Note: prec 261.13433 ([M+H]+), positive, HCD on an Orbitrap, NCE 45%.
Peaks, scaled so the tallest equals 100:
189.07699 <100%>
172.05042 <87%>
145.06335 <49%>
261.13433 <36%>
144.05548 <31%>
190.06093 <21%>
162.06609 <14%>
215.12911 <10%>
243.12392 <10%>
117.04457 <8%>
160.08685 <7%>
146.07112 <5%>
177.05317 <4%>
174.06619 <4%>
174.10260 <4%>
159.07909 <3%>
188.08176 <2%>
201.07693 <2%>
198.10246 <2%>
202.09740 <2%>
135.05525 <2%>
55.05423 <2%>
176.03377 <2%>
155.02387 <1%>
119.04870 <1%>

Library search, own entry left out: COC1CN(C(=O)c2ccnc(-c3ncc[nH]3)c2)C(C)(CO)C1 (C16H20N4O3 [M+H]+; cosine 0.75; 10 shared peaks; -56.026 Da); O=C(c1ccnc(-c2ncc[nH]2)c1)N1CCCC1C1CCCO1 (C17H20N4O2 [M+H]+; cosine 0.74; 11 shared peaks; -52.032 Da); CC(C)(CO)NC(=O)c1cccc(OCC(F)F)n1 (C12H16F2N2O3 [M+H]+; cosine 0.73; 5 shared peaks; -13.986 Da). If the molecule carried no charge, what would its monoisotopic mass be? 260.1273. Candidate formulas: C13H16N4O2 (-1.0 ppm), C10H20ClF3N2 (+1.3 ppm), C8H16F4N4O (+4.0 ppm), C12H20O6 (+4.1 ppm); 7 CHNOPSFCl formulas within 5 ppm. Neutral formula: C13H16N4O2. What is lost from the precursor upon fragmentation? H2O (water) to 243.12392. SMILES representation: CCC(CO)NC(=O)c1ccc2c(N)ncnc2c1.
